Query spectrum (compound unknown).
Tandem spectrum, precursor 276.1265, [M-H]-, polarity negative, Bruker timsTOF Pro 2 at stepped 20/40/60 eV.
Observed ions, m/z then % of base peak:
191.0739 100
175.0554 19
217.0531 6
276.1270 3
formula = C13H16FN5O
smiles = CC(C)NC(=O)NCc1nc(-c2ccc(F)cc2)n[nH]1
